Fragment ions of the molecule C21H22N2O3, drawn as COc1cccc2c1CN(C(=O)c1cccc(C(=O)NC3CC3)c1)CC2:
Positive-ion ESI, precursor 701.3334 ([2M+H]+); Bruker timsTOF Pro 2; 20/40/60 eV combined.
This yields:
peaks = [(133.0289, 16, "C8H5O2+"), (188.0710, 19, "C11H10NO2+"), (294.1131, 26, "C18H16NO3+"), (351.1712, 100, "C21H23N2O3+")]
